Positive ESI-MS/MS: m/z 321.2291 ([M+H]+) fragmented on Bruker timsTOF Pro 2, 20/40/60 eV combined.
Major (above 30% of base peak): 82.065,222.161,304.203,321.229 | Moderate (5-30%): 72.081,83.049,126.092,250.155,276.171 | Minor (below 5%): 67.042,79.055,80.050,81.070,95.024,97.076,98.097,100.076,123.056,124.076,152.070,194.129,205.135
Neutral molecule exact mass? 320.2212
Can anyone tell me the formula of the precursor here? C17H29N4O2+
List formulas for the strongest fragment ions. 304.203 C17H26N3O2+, 222.161 C12H20N3O+, 126.092 C7H12NO+, 83.049 C5H7O+, 82.065 C5H8N+
Assign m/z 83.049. C5H7O+
Loss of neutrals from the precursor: H3N (ammonia) to 304.203
From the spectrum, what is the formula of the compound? C17H28N4O2
RDBE: 6
Structural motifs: amide; primary amine; piperidine
Report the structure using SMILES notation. CC(C)(CN)C(=O)N1CCC(Cc2nc(C3CCC3)no2)CC1
